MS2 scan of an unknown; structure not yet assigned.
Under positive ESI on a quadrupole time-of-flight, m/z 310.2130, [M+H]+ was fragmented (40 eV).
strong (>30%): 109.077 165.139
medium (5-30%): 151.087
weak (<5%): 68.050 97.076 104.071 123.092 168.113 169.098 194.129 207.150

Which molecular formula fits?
C16H27N3O3
Substructures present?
carboxylic acid, amide, pyrazole
Please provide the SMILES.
Cc1nn(CC(C)C)c(C)c1CCC(=O)NC(C)CC(=O)O
